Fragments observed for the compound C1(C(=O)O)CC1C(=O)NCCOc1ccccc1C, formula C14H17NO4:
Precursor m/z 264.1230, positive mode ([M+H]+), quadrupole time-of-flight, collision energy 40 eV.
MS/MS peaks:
67.018 (3, C4H3O+), 70.029 (19, C3H4NO+), 82.065 (18, C5H8N+), 83.049 (2, C5H7O+), 85.029 (10, C4H5O2+), 91.054 (10, C7H7+), 92.051 (2, C6H6N+), 94.029 (11, C5H4NO+), 95.013 (100, C5H3O2+), 96.044 (9, C5H6NO+), 107.086 (4, C8H11+), 110.060 (20, C6H8NO+), 112.039 (8, C5H6NO2+), 113.023 (46, C5H5O3+), 138.055 (84, C7H8NO2+), 156.066 (5, C7H10NO3+)
